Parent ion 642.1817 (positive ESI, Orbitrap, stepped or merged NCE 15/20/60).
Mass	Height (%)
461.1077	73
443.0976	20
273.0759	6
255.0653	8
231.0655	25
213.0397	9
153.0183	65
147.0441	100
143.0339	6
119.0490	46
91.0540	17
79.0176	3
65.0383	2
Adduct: [M+NH4]+
Neutral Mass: 624.1479
Formula: C31H28O14
Fragments: 461.1077 C22H21O11+; 153.0183 C7H5O4+; 147.0441 C9H7O2+
Class: Phenylpropanoids and polyketides > Tannins
Smiles: O=C(C=Cc1ccc(O)cc1)OCC1OC(OC(=O)c2cc(O)c(O)c(O)c2)C(OC(=O)C=Cc2ccc(O)cc2)C(O)C1O
